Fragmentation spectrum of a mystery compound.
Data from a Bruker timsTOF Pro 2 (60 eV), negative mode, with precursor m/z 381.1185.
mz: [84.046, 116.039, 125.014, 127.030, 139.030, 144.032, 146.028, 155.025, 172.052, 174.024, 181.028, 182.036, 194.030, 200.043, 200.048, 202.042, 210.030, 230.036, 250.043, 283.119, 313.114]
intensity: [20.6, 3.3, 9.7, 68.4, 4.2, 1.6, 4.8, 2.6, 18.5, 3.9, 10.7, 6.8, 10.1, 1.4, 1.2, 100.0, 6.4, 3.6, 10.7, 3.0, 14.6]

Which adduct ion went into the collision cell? [M-H]-. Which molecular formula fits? C17H17F3N4O3. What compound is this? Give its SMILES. O=C(c1ccc2[nH]c(=O)n(CC(F)(F)F)c2c1)N1CC(N2CCCC2=O)C1.
